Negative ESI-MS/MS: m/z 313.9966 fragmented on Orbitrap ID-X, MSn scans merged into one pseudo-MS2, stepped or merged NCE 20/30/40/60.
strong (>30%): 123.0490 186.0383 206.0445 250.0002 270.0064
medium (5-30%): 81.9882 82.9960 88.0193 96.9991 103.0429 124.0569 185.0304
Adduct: [M-H]-
Neutral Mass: 315.0035
Formula: C12H10FNO4S2
Fragments: 270.0064 C11H9FNO2S2-, 250.0002 C11H8NO2S2-, 124.0569 C7H7FN-, 123.0490 C7H6FN-, 103.0429 C7H5N-, 82.9960 C4H3S-, 81.9882 C4H2S-
Neutral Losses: CO2 (carbon dioxide) to 270.0064
Rdbe: 8
Smiles: Cc1ccc(F)c(NS(=O)(=O)c2ccsc2)c1C(=O)O
